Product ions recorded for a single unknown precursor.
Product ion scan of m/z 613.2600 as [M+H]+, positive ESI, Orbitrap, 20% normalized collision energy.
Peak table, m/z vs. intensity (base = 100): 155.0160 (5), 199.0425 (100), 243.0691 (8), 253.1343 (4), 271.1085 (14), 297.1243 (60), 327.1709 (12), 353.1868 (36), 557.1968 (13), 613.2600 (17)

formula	C32H40N2O8S
smiles	Cc1ccc(S(=O)(=O)OCCOCCOCCOc2ccc(C=Cc3ccc(N(C)C(=O)OC(C)(C)C)cc3)cn2)cc1
